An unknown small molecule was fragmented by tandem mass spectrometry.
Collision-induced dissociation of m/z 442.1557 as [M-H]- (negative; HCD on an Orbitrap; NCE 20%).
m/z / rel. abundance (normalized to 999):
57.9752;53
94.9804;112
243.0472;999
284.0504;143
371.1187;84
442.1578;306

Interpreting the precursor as [M-H]- gives M = 442.1557 + 1.0073, i.e. 443.1630 Da.
formula_candidates=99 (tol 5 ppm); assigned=C21H25N5O4S; error=+0.6 ppm; rdbe=12
Peak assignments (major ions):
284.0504 C14H10N3O2S-, loss of C7H14N2O2
57.9752 CNS-, loss of C20H24N4O4
Best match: CCn1c(SCC(=O)N2CCN(C(=O)OCC)CC2)nc2c([nH]c3ccccc32)c1=O [C21H25N5O4S]
